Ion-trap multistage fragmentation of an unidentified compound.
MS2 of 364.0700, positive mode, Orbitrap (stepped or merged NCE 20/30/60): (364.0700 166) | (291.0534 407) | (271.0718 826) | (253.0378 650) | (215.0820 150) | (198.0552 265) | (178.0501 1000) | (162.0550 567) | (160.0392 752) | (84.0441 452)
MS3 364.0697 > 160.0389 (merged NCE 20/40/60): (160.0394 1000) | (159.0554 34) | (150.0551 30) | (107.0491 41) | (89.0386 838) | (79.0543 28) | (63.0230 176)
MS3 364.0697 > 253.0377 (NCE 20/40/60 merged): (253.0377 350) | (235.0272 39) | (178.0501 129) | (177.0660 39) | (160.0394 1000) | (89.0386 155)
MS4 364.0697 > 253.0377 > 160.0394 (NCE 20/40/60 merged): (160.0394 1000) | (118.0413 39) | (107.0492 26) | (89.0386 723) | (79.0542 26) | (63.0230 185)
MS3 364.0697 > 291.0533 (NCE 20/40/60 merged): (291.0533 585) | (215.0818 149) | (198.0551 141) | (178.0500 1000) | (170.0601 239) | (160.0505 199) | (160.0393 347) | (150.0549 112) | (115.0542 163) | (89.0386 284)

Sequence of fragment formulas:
C16H15ClN3O5+ -(C7H9ClN2O3)-> C9H6NO2+
C16H15ClN3O5+ -(C5H5NO2)-> C11H10ClN2O3+ -(C2H4ClNO)-> C9H6NO2+
C16H15ClN3O5+ -(C2H3NO2)-> C14H12ClN2O3+
Adduct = [M+H]+
Formula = C16H14ClN3O5
Smiles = O=C(CCl)NCc1cccc2c1C(=O)N(C1CCC(=O)NC1=O)C2=O
Name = TNF-alpha-IN-1
